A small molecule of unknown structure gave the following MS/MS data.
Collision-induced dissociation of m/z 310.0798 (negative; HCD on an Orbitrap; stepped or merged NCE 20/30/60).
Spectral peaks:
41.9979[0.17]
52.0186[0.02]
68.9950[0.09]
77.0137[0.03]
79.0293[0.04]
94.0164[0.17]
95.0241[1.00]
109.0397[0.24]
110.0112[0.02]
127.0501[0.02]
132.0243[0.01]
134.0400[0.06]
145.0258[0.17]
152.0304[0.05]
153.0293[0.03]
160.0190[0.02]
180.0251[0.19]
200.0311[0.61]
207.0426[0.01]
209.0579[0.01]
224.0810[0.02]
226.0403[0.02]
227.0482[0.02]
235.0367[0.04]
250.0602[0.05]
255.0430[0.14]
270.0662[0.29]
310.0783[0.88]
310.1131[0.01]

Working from [M-H]-: M = 310.0798 + 1.0073 = 311.0871 Da.
Tolerance 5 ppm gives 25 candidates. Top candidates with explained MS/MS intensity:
C11H13N5O6 +1.6 ppm, 73%
C12H9N9O2 -2.7 ppm, 71%
C14H12F3N3O2 -3.5 ppm, 84%
C9H18N3O7P -3.7 ppm, 78%
The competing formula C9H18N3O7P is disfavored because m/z 68.9950, explained by C14H12F3N3O2 as CF3-, is not a subformula ion of it.
Taking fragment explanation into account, C14H12F3N3O2 ranks highest (-3.5 ppm; RDBE 9).
Interpreting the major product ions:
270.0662 C14H9FN3O2-, loss of F2H2
255.0430 C13H6FN3O2-, loss of CH5F2
145.0258 C7H4F3-, loss of C7H7N3O2
134.0400 C8H5FN-, loss of C6H6F2N2O2
109.0397 C5H5N2O-, loss of C9H6F3NO
95.0241 C4H3N2O-, loss of C10H8F3NO
94.0164 C4H2N2O-, loss of C10H9F3NO
68.9950 CF3-, loss of C13H11N3O2
41.9979 CNO-, loss of C13H11F3N2O; cyanate
Here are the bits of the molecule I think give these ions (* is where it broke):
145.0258 *c1ccccc1C(F)(F)F
109.0397 *c1cnc(OC)nc1
95.0241 *Oc1ncc(*)cn1
94.0164 *Oc1ncc(*)cn1
Everything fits 2-METHOXY-N-{[2-(TRIFLUOROMETHYL)PHENYL]METHYL}PYRIMIDINE-5-CARBOXAMIDE, C14H12F3N3O2, SMILES COc1ncc(C(=O)NCc2ccccc2C(F)(F)F)cn1.
